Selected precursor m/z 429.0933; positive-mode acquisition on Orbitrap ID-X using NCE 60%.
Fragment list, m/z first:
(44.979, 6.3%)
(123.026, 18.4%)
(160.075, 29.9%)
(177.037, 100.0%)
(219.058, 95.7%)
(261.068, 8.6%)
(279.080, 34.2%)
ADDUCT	[M+H]+
CANDIDATE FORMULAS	C21H20N2O4S2 (-1.0 ppm), C13H17Cl2F3N8O (+1.3 ppm), C12H20N4O11S (+2.6 ppm); 155 CHNOPSFCl formulas within 5 ppm
FORMULA	C21H20N2O4S2
PRECURSOR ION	C21H21N2O4S2+
FRAGMENTS	279.080 C13H15N2O3S+, 219.058 C11H11N2OS+, 123.026 C7H7S+
SMILES	COc1ccc(-c2nc(NC(=O)CSc3ccccc3)sc2CCC(=O)O)cc1
